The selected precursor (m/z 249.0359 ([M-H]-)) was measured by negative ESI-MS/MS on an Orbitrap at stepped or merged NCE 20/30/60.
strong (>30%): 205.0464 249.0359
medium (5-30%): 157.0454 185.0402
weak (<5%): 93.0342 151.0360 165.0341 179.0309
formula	C13H8F2O3
smiles	O=C(O)c1cc(-c2ccc(F)cc2F)ccc1O
name	diflunisal
